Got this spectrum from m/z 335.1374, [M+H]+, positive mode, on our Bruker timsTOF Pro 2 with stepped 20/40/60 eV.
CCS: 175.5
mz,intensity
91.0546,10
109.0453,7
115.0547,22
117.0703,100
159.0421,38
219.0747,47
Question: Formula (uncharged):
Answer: C18H17F3N2O
Question: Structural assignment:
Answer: O=C(NCc1ccc(C(F)(F)F)cc1)NC1CCc2ccccc21
